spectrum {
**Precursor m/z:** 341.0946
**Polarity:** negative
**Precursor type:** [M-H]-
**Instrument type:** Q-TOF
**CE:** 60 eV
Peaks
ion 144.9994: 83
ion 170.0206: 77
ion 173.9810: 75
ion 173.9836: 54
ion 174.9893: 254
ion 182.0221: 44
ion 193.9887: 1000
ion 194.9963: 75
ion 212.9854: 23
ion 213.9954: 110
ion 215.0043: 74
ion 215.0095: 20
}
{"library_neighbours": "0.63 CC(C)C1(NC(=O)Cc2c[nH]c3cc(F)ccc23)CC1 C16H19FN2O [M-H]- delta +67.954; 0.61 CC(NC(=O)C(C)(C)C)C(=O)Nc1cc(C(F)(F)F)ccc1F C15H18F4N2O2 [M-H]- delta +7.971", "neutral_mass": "342.1014", "candidate_formulas": "C16H17F3N2OS (+1.5 ppm), C18H18ClF3O (+6.0 ppm), C9H14F4N8S (+6.0 ppm); 89 CHNOPSFCl formulas within 10 ppm", "formula": "C16H17F3N2OS", "precursor_ion": "C16H16F3N2OS-", "fragments": "213.9954 C9H3F3NS-; 194.9963 C9H3F2NS-; 193.9887 C9H2F2NS-; 174.9893 C9H2FNS-; 173.9810 C9HFNS-; 170.0206 C8H3F3N-; 144.9994 C8H3NS-", "rdbe": "8", "groups": "amide, nitrile, thioether, benzene ring, piperidine, trifluoromethyl", "smiles": "CC1CCN(C(=O)CSc2ccc(C#N)c(C(F)(F)F)c2)CC1"}
